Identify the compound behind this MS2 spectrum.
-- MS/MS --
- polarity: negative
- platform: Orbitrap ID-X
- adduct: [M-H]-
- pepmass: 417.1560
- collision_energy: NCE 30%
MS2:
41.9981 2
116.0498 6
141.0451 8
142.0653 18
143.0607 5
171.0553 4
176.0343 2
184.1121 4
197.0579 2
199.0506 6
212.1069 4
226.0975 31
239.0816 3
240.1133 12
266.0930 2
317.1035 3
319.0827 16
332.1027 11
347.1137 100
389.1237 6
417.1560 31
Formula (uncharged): C23H22N4O4. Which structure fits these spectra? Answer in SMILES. CCCc1nnc(-c2cc3ccccc3n2CC(=O)Nc2ccc3c(c2)OCCO3)o1.
